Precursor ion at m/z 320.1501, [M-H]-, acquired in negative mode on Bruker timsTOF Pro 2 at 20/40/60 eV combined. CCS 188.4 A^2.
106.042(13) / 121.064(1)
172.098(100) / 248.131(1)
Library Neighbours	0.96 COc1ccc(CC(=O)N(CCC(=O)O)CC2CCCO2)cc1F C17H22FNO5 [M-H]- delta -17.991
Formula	C17H23NO5
Rdbe	7
Smiles	COc1ccccc1CC(=O)N(CCC(=O)O)CC1CCCO1
